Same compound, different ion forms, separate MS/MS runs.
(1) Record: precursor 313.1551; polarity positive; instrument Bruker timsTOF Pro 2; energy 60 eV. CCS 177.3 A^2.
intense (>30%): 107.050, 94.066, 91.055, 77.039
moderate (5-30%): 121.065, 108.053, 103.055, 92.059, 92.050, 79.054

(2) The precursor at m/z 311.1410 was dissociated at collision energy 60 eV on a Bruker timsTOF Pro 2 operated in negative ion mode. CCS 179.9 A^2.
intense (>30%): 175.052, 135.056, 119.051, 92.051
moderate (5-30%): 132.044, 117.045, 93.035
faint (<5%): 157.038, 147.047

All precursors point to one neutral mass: 312.1478 from 313.1551 as [M+H]+; 312.1483 from 311.1410 as [M-H]-.
Q: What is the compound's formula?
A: C18H20N2O3
Q: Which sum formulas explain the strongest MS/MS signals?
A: from the [M-H]- precursor, 175.052 C9H7N2O2-; 135.056 C7H7N2O-; 132.044 C8H6NO-; 119.051 C8H7O-; 92.051 C6H6N-
Q: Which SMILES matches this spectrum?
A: CCOc1ccccc1CCC(=O)Nc1cccc(C(N)=O)c1
